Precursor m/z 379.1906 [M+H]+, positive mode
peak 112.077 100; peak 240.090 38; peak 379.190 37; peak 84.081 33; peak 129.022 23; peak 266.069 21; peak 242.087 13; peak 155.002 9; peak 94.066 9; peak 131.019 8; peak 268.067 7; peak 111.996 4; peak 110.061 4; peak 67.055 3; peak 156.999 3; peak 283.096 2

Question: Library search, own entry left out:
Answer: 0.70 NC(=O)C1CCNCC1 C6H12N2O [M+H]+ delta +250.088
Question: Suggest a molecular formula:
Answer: C19H27ClN4O2
Question: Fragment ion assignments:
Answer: 266.069 C12H13ClN3O2+, 240.090 C11H15ClN3O+, 155.002 C6H4ClN2O+, 129.022 C5H6ClN2+, 112.077 C6H10NO+, 111.996 C5H3ClN+, 94.066 C6H8N+, 84.081 C5H10N+
Question: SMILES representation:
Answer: CC1CCC(NC(=O)N2CCC(C(=O)Nc3ccc(Cl)cn3)CC2)CC1
Question: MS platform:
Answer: Bruker timsTOF Pro 2
Question: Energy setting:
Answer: 20/40/60 eV combined
Question: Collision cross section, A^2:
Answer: 190.4
